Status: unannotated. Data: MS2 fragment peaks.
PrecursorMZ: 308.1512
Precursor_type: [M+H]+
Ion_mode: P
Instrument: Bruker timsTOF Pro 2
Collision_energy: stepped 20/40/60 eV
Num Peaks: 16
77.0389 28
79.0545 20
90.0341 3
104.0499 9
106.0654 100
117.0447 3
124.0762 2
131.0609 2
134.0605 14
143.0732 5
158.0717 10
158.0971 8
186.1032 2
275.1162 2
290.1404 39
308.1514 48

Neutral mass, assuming [M+H]+: 308.1512 - 1.0073 = 307.1439 Da.
Accurate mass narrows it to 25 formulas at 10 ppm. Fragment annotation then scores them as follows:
C14H18FN5O2 -1.7 ppm, 99%
C17H17N5O +2.0 ppm, 100%
C15H22N3O2P -3.4 ppm, 83%
C16H22ClN3O -4.0 ppm, 83%
C16H21NO5 +6.4 ppm, 93%
Equal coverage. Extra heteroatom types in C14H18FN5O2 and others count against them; C17H17N5O stands (+2.0 ppm, RDBE 12).
Key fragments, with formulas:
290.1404 C17H16N5+, loss of water (H2O)
158.0717 C9H8N3+, loss of C8H10N2O
134.0605 C8H8NO+, loss of C9H10N4
106.0654 C7H8N+, loss of C10H10N4O
104.0499 C7H6N+, loss of C10H12N4O
79.0545 C6H7+, loss of C11H11N5O
77.0389 C6H5+, loss of C11H13N5O; phenyl
Fragment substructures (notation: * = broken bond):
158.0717 *c1cccc(-c2ncn(C)n2)c1
134.0605 *C(=O)c1cc(CC)ccn1
106.0654 *c1cc(CC)ccn1
104.0499 *c1cc(CC)ccn1
Solution: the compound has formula C17H17N5O and SMILES CCc1ccnc(C(=O)Nc2cccc(-c3ncn(C)n3)c2)c1.
